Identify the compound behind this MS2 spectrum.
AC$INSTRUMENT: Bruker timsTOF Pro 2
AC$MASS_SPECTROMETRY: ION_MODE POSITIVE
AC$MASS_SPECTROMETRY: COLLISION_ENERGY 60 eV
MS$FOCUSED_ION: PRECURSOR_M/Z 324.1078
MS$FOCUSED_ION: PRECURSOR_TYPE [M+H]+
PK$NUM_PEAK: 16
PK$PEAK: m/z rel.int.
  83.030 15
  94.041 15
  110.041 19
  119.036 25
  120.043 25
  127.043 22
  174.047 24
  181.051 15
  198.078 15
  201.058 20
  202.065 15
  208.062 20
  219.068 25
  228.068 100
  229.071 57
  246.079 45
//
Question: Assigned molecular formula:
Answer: C14H12F3N5O
Question: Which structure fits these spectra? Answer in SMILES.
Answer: c1cc(OC(F)F)c(F)cc1Nc1ncnc2c1ncn2CC
